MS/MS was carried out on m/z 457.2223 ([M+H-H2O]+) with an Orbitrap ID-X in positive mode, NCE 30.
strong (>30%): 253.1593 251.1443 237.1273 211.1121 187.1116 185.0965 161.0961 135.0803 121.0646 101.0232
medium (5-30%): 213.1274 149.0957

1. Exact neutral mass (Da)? 474.2254
2. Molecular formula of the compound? C26H34O8
3. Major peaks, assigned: 253.1593 C18H21O+; 161.0961 C11H13O+; 135.0803 C9H11O+
4. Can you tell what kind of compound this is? Steroids and steroid derivatives / Pregnane steroids
5. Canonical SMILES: CC1CC2C(C(O)CC3(C)C2CCC3(O)C(=O)COC(=O)CCC(=O)O)C2(C)C=CC(=O)C=C12
6. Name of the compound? Methylprednisolone hemisuccinate
